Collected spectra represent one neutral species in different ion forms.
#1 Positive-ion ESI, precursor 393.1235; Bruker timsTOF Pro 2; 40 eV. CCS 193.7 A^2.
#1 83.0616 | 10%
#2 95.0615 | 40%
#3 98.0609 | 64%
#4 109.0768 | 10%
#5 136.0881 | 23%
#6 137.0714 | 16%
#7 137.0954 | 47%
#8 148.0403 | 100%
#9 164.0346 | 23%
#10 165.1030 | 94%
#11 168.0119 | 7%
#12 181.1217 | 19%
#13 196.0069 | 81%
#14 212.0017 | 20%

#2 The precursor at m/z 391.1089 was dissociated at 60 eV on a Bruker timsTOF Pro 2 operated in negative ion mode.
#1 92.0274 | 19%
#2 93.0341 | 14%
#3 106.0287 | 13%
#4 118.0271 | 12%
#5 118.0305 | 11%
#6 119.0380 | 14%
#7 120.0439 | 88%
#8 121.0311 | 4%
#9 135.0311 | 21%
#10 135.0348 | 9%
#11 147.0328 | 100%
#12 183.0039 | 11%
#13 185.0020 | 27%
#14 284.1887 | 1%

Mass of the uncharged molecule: 392.1162 from 393.1235 as [M+H]+; 392.1162 from 391.1089 as [M-H]-.
Neutral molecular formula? C17H20N4O5S
Assign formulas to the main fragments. from the [M+H]+ precursor, 196.0069 C8H6NO3S+; 165.1030 C9H13N2O+; 148.0403 C8H6NO2+; 98.0609 C5H8NO+; 95.0615 C5H7N2+
What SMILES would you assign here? Cn1cc(C2OCCCC2NS(=O)(=O)c2ccc3c(c2)NC(=O)CO3)cn1
